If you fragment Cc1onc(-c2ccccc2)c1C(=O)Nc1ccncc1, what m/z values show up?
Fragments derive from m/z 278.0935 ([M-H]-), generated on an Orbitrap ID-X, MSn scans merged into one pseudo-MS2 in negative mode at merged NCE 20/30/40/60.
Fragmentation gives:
93.0457	100 C5H5N2-
278.0929	74 C16H12N3O2-
158.0609	73 C10H8NO-
82.0293	28 C4H4NO-
116.0505	25 C8H6N-
184.0402	18 C11H6NO2-
66.0348	5 C4H4N-
131.0501	5
65.0144	4
103.0554	3
55.0184	3
